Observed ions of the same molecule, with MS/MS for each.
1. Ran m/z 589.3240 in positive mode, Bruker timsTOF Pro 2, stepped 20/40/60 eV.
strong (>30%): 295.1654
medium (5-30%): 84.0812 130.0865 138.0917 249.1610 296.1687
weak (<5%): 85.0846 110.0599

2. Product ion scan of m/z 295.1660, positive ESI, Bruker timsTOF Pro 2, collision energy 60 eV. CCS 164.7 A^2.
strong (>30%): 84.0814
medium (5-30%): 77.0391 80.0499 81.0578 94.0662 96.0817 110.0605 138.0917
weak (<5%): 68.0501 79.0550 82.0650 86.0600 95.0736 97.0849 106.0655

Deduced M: 294.1584 from 589.3240 as [2M+H]+; 294.1587 from 295.1660 as [M+H]+.
Question: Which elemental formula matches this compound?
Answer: C15H22N2O4
Question: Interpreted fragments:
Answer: from the [M+H]+ precursor, 110.0605 C6H8NO+, 96.0817 C6H10N+, 84.0814 C5H10N+, 81.0578 C5H7N+, 80.0499 C5H6N+
Question: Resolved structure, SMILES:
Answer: Cc1noc(C)c1CC(C)C(=O)NC1(C(=O)O)CCCC1
Question: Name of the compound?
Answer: 1-[3-(3,5-dimethyl-1,2-oxazol-4-yl)-2-methylpropanamido]cyclopentane-1-carboxylic acid
